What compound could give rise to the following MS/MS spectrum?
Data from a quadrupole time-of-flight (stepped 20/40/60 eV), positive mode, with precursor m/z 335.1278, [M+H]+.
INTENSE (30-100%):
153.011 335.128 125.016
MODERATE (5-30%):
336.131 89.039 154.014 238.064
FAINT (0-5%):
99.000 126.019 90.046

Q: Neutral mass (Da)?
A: 334.1197
Q: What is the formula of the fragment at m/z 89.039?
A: C7H5+
Q: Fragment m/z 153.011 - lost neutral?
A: C8H14N4O
Q: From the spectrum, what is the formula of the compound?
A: C16H19ClN4O2
Q: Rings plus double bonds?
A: 9
Q: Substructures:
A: amide; benzene ring; morpholine; aryl chloride
Q: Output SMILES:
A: CCn1cnnc1C1CN(C(=O)c2cccc(C)c2Cl)CCO1
